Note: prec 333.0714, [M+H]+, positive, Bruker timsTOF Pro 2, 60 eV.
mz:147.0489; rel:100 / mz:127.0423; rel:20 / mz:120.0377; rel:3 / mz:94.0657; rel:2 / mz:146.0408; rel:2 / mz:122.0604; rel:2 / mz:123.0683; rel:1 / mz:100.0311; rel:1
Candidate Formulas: C16H13FN2O3S (+3.1 ppm), C11H19F2O5PS (-5.3 ppm), C18H14ClFO3 (+7.7 ppm); 101 CHNOPSFCl formulas within 10 ppm
Formula: C16H13FN2O3S
Smiles: Cc1cccc(O)c1NS(=O)(=O)c1ccc(F)c2ncccc12
